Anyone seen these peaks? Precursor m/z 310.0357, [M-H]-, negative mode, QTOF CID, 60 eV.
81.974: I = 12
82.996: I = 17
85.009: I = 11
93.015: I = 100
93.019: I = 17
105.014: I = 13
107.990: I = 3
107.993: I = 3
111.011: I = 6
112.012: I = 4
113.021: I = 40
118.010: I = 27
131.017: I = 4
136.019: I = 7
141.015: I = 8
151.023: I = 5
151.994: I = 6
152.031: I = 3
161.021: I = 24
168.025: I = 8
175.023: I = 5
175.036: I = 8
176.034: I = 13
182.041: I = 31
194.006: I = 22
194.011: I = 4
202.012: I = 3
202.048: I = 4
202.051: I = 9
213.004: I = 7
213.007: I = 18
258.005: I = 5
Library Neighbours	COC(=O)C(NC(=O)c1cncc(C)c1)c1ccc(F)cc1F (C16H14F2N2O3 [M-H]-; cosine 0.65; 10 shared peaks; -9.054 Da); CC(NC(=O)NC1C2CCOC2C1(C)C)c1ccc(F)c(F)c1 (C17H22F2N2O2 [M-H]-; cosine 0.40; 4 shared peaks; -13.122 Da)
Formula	C14H11F2NO3S
Groups	ester; amide; methoxy; benzene ring; thiophene; aryl fluoride
Smiles	COC(=O)C(NC(=O)c1ccsc1)c1cc(F)ccc1F
